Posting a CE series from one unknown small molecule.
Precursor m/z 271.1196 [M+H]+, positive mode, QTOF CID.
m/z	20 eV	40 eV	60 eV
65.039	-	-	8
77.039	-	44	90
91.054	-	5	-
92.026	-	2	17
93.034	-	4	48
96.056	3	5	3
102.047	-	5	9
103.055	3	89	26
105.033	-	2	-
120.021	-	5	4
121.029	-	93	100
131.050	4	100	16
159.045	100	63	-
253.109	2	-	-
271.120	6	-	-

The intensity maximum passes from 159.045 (C10H7O2+) at low energy to 121.029 (C7H5O2+) at high energy.
Q: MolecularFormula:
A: C14H14N4O2
Q: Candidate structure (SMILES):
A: C#CCOc1ccc(C(=O)NCCc2nnc[nH]2)cc1
Q: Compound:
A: 4-(prop-2-yn-1-yloxy)-N-[2-(4H-1,2,4-triazol-3-yl)ethyl]benzamide
